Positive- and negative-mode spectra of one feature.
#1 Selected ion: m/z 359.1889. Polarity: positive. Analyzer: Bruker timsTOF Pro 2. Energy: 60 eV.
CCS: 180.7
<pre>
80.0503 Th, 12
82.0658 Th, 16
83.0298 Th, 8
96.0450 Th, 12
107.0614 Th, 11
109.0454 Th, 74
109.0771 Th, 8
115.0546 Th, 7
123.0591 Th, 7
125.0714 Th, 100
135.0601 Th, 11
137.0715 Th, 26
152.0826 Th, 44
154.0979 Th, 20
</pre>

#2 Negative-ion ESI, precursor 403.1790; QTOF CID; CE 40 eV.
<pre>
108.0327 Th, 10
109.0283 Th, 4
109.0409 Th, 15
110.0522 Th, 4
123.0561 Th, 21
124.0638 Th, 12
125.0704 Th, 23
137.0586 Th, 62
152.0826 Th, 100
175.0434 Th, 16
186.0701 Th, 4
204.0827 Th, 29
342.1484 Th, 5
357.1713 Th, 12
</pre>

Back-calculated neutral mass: 358.1816 from 359.1889 as [M+H]+, 358.1808 from 403.1790 as [M+HCOO]-.
Question: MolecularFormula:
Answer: C19H23FN4O2
Question: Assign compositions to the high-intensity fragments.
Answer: from the [M+H]+ precursor, 154.0979 C7H12N3O+, 137.0715 C7H9N2O+, 125.0714 C6H9N2O+, 109.0454 C7H6F+, 82.0658 C5H8N+
Question: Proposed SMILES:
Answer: Cn1nc(O)c2c1CN(C(=O)NCC1(Cc3ccc(F)cc3)CC1)CC2
